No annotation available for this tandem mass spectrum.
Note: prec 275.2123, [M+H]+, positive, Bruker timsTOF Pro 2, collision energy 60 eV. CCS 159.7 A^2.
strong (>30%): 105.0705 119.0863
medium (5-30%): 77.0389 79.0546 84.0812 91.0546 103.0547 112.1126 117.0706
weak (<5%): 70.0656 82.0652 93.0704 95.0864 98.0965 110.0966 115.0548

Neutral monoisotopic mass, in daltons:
274.2045
PRECURSOR_FORMULA:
C17H27N2O+
Interpreted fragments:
119.0863 C9H11+; 117.0706 C9H9+; 112.1126 C7H14N+; 105.0705 C8H9+; 103.0547 C8H7+; 91.0546 C7H7+; 79.0546 C6H7+; 77.0389 C6H5+
Diagnostic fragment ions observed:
91.0546 = benzyl/tropylium, 84.0812 = tetrahydropyridinium (piperidine type), 77.0389 = phenyl
Deduce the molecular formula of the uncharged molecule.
C17H26N2O
Structural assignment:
Cc1ccccc1CCC(=O)N1CCCCC1CCN
Structure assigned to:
1-[2-(2-aminoethyl)piperidin-1-yl]-3-(2-methylphenyl)propan-1-one
